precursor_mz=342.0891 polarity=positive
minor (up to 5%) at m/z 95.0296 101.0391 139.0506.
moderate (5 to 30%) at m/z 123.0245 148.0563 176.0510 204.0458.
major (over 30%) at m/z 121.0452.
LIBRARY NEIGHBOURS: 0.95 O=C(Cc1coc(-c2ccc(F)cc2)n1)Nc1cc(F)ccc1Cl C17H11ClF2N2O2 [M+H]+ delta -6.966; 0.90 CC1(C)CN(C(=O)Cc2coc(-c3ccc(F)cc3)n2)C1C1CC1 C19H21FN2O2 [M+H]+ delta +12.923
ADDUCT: [M+H]+
FORMULA: C17H12FN3O4
FRAGMENTS: 204.0458 C11H7FNO2+, 176.0510 C10H7FNO+, 148.0563 C9H7FN+, 139.0506 C6H7N2O2+
GROUPS: amide, nitro, benzene ring, aryl fluoride
NAME: 2-[2-(4-fluorophenyl)-1,3-oxazol-4-yl]-N-(4-nitrophenyl)acetamide
SMILES: O=C(Cc1coc(-c2ccc(F)cc2)n1)Nc1ccc([N+](=O)[O-])cc1
INSTRUMENT: Bruker timsTOF Pro 2
COLLISION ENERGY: 40 eV
CCS: 184.3
